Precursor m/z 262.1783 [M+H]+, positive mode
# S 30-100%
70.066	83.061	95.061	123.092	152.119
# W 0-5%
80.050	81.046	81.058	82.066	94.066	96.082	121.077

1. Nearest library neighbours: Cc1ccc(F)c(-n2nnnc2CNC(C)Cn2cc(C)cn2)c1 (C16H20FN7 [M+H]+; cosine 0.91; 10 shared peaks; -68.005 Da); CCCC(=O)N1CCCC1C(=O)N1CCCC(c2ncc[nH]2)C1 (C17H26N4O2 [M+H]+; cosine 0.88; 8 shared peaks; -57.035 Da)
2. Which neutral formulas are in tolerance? C9H20FN7O (-1.2 ppm), C12H19N7 (+3.2 ppm), C11H24ClN5 (-3.8 ppm), C16H23NO2 (-7.1 ppm), C11H23N3O4 (+8.3 ppm); 7 CHNOPSFCl formulas within 10 ppm
3. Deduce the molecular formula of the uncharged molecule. C12H19N7
4. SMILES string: Cc1cnn(CC(C)NCc2nnnn2C2CC2)c1
5. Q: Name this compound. [(1-cyclopropyl-1H-1,2,3,4-tetrazol-5-yl)methyl][1-(4-methyl-1H-pyrazol-1-yl)propan-2-yl]amine
6. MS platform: Bruker timsTOF Pro 2
7. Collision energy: 40 eV
8. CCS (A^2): 161.2
